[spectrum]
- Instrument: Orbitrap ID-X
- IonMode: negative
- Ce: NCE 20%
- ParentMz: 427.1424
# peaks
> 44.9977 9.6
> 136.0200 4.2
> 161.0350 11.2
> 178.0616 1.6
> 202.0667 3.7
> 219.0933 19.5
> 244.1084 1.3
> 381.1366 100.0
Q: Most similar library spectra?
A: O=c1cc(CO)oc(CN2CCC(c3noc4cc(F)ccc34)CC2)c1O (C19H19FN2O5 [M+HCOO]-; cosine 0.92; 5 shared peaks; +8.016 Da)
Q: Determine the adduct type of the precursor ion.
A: [M+HCOO]-
Q: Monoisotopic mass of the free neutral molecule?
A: 382.1441
Q: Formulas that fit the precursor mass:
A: C20H19FN4O3 (+0.2 ppm), C14H24ClF5N2O2 (-1.2 ppm), C17H28F2O3S2 (-1.6 ppm), C10H25F2N4O7P (+3.4 ppm); 58 CHNOPSFCl formulas within 5 ppm
Q: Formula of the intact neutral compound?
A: C20H19FN4O3
Q: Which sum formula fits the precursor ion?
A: C21H20FN4O5-
Q: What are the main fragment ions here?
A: 381.1366 C20H18FN4O3-, 161.0350 C8H5N2O2-, 136.0200 C7H3FNO-
Q: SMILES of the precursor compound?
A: O=C(NCC(=O)N1CCC(c2noc3cc(F)ccc23)CC1)c1cccnc1
